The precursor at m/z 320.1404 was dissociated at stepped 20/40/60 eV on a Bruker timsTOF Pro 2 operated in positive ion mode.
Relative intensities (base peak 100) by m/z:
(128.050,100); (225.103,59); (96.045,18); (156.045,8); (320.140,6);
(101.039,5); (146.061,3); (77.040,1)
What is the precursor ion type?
[M+H]+
MolecularFormula:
C19H17N3O2
Structure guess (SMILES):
O=C(c1nccc2ccccc12)N1CCC(Oc2ccncc2)C1
